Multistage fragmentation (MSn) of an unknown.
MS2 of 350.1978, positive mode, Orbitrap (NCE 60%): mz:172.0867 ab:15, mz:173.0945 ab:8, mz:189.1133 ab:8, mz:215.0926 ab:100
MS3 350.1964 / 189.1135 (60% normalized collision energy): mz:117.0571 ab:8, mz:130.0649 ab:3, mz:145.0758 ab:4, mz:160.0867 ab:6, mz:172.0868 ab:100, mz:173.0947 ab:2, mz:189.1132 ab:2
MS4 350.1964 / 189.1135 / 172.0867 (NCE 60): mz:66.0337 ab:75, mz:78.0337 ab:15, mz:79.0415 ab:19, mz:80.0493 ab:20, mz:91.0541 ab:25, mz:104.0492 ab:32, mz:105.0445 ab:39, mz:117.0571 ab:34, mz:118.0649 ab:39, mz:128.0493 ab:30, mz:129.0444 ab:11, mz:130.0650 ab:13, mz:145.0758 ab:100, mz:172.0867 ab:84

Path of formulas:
C20H24N5O+, minus C10H11NO gives C10H13N4+, minus H3N gives C10H10N3+
ADDUCT: [M+H]+
FORMULA: C20H23N5O
SMILES: Cn1nc(-c2cccnc2)cc1CNC(=O)NCCCc1ccccc1
